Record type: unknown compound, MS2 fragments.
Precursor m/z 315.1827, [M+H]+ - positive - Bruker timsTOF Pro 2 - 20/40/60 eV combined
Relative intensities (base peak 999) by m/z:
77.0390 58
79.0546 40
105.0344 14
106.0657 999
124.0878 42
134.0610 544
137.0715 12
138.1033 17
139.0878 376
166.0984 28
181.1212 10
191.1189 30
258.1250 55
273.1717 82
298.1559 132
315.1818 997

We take [M+H]+, so the intact neutral weighs 315.1827 - 1.0073 = 314.1754 Da.
10 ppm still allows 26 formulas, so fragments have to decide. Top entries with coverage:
C14H23FN4O3 0.0 ppm, 98%
C15H27N2O3P -1.6 ppm, 99%
C17H22N4O2 +3.7 ppm, 100%
C14H26N4O2S -7.1 ppm, 89%
C10H19FN10O +8.6 ppm, 100%
Parsimony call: C17H22N4O2 (+3.7 ppm, RDBE 9) beats C10H19FN10O, which covers the fragments equally but needs more heteroatom kinds.
The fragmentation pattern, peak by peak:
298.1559 C17H20N3O2+, loss of ammonia (H3N)
273.1717 C15H21N4O+, loss of C2H2O
258.1250 C14H16N3O2+, loss of C3H7N
139.0878 C7H11N2O+, loss of C10H12N2O
134.0610 C8H8NO+, loss of C9H15N3O
106.0657 C7H8N+, loss of C10H15N3O2
77.0390 C6H5+, loss of C11H18N4O2; phenyl
Annotation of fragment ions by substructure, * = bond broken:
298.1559 *C(=O)c1ccc(CN2CCCC(c3nnc(C)o3)C2C)cc1
134.0610 *Cc1ccc(C(N)=O)cc1
77.0390 *c1ccc(*)cc1
The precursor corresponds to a C17H22N4O2 species with structure Cc1nnc(C2CCCN(Cc3ccc(C(N)=O)cc3)C2C)o1.
